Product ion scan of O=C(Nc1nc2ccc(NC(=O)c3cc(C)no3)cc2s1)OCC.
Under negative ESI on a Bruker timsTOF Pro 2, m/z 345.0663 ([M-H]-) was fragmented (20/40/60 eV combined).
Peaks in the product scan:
(345.0667 100) "C15H13N4O4S-"
(262.0303 80) "C11H8N3O3S-"
(190.0080 59) "C8H4N3OS-"
(273.0454 13) "C12H9N4O2S-"
(260.0501 8) "C12H10N3O2S-"
(215.9880 6) "C9H2N3O2S-"
(214.0079 4) "C10H4N3OS-"
(187.0207 4)
(299.0238 4) "C13H7N4O3S-"
(186.0126 3)
(302.0598 3)
(162.0134 3) "C7H4N3S-"
(113.0354 2) "C4H5N2O2-"
CCS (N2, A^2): 188.5
